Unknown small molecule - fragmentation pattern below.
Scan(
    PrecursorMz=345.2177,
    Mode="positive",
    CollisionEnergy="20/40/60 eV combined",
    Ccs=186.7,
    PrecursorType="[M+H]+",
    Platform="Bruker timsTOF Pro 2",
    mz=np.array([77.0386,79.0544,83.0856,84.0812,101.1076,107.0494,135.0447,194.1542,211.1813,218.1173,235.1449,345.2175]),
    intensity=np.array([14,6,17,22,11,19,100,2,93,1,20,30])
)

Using [M+H]+, the arithmetic 345.2177 - 1.0073 gives 344.2104 Da for M.
With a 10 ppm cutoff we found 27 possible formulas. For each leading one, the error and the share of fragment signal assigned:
C13H28N8OS -0.7 ppm, 100%
C20H28N2O3 +1.3 ppm, 100%
C15H29ClN6O +3.7 ppm, 100%
C14H29N6O2P +4.2 ppm, 100%
Result: C20H28N2O3 (+1.3 ppm, RDBE 8). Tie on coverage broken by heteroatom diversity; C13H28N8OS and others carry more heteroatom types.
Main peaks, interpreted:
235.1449 C13H19N2O2+, loss of C7H10O
211.1813 C12H23N2O+, loss of C8H6O2
135.0447 C8H7O2+, loss of C12H22N2O
107.0494 C7H7O+, loss of C13H22N2O2
101.1076 C5H13N2+, loss of C15H16O3
84.0812 C5H10N+, loss of C15H19NO3; tetrahydropyridinium (piperidine type)
83.0856 C6H11+, loss of C14H18N2O3
79.0544 C6H7+, loss of C14H22N2O3
77.0386 C6H5+, loss of C14H24N2O3; phenyl
Substructures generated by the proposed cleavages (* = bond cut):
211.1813 *N1CCC(NC(=O)C2CCCCC2)CC1
135.0447 *C(=O)c1cc(C)ccc1O
107.0494 *c1cc(C)ccc1O
101.1076 *NC1CCN(*)CC1
Taken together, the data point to N-[1-(2-hydroxy-5-methylbenzoyl)piperidin-4-yl]cyclohexanecarboxamide (C20H28N2O3; c1(O)ccc(C)cc1C(=O)N1CCC(NC(=O)C2CCCCC2)CC1).
